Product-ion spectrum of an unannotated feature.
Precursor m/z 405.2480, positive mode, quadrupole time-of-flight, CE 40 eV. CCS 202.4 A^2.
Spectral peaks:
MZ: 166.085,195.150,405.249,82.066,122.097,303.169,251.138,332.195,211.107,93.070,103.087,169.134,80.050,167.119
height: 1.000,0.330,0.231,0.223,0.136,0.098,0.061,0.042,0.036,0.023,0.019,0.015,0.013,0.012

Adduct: [M+H]+
Neutral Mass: 404.2399
Formula: C19H31F3N4O2
Rdbe: 5
Groups: amide; tertiary amine; piperidine; pyrrolidine; trifluoromethyl
Smiles: CN(C)C(=O)CN1C2CCC1CC(NC(=O)CN1CCC(C(F)(F)F)CC1)C2
